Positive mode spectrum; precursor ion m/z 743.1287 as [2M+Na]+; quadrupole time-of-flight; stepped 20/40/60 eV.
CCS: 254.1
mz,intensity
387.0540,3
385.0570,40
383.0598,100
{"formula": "C18H17ClN2O2S", "rdbe": "11"}
